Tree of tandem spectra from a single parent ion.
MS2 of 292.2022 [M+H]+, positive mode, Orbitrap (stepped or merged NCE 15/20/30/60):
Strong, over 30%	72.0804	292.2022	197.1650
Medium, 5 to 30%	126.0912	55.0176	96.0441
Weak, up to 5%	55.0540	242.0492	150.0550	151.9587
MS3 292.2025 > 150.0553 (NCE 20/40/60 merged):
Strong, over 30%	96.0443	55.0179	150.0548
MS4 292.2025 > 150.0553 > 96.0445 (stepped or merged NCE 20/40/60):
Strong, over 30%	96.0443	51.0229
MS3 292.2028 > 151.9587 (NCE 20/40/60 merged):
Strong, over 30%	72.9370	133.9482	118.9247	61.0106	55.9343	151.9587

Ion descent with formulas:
C16H26N3O2+ -(C8H18N2)-> C8H8NO2+ -(C3H2O)-> C5H6NO+
- Suggest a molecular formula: C16H25N3O2
- Proposed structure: CC(C)(CNC(=O)CCn1ccccc1=O)N1CCCC1
